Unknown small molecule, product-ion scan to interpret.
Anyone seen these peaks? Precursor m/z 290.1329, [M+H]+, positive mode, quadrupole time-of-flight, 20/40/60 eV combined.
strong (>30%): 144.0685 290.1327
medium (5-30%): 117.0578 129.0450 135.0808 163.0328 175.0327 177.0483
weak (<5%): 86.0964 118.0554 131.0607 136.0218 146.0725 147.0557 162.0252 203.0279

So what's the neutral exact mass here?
289.1249
Which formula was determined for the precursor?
C15H20N3OS+
MS2 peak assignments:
203.0279 C10H7N2OS+; 177.0483 C9H9N2S+; 175.0327 C9H7N2S+; 163.0328 C8H7N2S+; 131.0607 C8H7N2+; 129.0450 C8H5N2+; 86.0964 C5H12N+
Fragment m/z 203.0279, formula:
C10H7N2OS+
Which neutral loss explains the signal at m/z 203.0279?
C5H13N
Top-ranked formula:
C15H19N3OS
Ring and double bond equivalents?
8
What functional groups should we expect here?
amide; thioether; benzene ring; pyrimidine
Can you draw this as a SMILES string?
CC(C)C(C)NC(=O)CSc1ncnc2ccccc12
